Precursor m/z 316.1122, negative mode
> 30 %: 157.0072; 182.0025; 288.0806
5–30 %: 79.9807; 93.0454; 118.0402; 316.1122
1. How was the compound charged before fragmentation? [M-H]-
2. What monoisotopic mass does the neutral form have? 317.1198
3. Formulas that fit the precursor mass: C16H19N3O2S (-1.0 ppm), C10H22Cl2FN5O (+2.9 ppm), C24H15N (-3.1 ppm), C13H20FN3O3S (-4.6 ppm); 24 CHNOPSFCl formulas within 5 ppm
4. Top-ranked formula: C16H19N3O2S
5. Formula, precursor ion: C16H18N3O2S-
6. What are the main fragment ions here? 288.0806 C14H14N3O2S-, 157.0072 C5H5N2O2S-, 93.0454 C5H5N2-
7. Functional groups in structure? sulfonamide, benzene ring, pyridine
8. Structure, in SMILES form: NS(=O)(=O)c1cccnc1NCC1(c2ccccc2)CCC1
9. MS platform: Orbitrap ID-X
10. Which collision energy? NCE 45%
